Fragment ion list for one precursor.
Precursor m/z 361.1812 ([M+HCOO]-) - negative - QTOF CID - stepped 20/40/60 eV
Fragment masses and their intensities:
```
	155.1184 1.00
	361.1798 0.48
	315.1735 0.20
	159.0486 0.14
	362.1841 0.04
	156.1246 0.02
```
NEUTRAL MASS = 316.1821
PRECURSOR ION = C16H29N2O5S-
FRAGMENTS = 315.1735 C15H27N2O3S-; 159.0486 C7H11O2S-; 155.1184 C8H15N2O-
NEUTRAL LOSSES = CH2O2 (formic acid from the adduct) to 315.1735
FORMULA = C15H28N2O3S
RDBE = 3
GROUPS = urea
SMILES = CC1CCC(NC(=O)NC2CCCCC2S(C)(=O)=O)CC1
